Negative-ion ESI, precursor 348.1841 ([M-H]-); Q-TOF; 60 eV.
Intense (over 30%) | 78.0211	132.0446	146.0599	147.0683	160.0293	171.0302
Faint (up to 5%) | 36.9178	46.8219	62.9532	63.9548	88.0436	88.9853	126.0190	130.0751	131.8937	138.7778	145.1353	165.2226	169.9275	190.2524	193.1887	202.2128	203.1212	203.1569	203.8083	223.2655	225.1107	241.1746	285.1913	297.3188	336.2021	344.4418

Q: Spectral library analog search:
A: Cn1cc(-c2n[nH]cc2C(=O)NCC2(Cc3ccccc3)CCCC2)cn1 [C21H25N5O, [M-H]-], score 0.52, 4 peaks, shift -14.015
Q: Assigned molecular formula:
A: C20H23N5O
Q: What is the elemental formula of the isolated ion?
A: C20H22N5O-
Q: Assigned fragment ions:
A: 147.0683 C7H7N4-
Q: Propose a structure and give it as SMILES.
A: Cc1nc2ccc(NC(=O)C3CCCCN3Cc3ccccc3)cn2n1
